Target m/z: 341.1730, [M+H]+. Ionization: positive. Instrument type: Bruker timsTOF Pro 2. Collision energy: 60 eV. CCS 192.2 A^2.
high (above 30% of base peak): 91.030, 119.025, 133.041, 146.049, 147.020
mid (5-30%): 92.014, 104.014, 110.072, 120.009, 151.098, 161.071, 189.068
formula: C17H20N6O2
smiles: CCCc1noc2ncc(C(=O)N3CCn4c(CC)nnc4C3)cc12
